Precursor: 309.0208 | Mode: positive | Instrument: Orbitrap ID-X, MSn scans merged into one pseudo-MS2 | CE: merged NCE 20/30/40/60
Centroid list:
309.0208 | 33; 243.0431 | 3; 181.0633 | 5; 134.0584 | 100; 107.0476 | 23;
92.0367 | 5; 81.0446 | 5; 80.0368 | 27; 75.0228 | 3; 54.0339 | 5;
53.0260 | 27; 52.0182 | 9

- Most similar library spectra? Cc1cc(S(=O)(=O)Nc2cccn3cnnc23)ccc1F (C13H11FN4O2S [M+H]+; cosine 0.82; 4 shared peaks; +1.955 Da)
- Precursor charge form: [M+H]+
- Chemical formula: C12H9ClN4O2S
- Which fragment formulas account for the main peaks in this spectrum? 134.0584 C6H6N4+; 75.0228 C6H3+
- Which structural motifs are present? sulfonamide, benzene ring, pyridine, aryl chloride
- Suggested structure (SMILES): O=S(=O)(Nc1cccn2ncnc12)c1ccc(Cl)cc1
- What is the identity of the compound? 4-CHLORO-N-{[1,2,4]TRIAZOLO[1,5-A]PYRIDIN-8-YL}BENZENE-1-SULFONAMIDE
